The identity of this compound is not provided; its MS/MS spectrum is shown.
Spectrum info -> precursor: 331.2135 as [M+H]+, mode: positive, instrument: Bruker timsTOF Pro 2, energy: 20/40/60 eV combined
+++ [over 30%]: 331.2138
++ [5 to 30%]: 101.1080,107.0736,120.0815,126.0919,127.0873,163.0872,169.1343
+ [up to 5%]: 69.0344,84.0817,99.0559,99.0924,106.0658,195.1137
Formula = C18H26N4O2
Smiles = c1(C)ccc(CCNC(=O)N2CCCN(C(=O)C3CC3)CC2)cn1
